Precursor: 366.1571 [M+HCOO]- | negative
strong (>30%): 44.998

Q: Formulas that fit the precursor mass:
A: C18H19N5O (-0.2 ppm), C12H24ClF4N3 (-1.8 ppm), C15H28FNOS2 (-2.3 ppm), C17H23NO5 (+4.0 ppm); 13 CHNOPSFCl formulas within 5 ppm
Q: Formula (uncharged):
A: C18H19N5O
Q: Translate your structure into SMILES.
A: O=C(Cn1cccc1)N1CCC(n2cc(-c3ccccc3)nn2)C1
Q: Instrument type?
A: Orbitrap ID-X
Q: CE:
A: stepped or merged NCE 15/20/60
